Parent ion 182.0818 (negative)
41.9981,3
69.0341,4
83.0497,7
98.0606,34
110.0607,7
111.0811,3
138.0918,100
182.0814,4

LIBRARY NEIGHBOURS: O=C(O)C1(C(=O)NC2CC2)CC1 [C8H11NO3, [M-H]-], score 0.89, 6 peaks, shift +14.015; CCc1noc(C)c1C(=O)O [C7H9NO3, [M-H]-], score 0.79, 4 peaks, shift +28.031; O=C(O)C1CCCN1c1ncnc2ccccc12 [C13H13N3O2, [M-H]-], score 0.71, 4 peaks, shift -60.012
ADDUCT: [M-H]-
CANDIDATE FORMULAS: C7H15F2NS (-1.4 ppm), C4H14ClN5O (+2.1 ppm), C9H13NO3 (-2.5 ppm)
FORMULA: C9H13NO3
FRAGMENTS: 138.0918 C8H12NO-, 110.0607 C6H8NO-, 98.0606 C5H8NO-, 83.0497 C5H7O-, 69.0341 C4H5O-
SMILES: O=C(O)C1(C(=O)NC2CC2)CCC1
NAME: 1-(cyclopropylcarbamoyl)cyclobutane-1-carboxylic acid
INSTRUMENT: Orbitrap ID-X
COLLISION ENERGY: NCE 20%
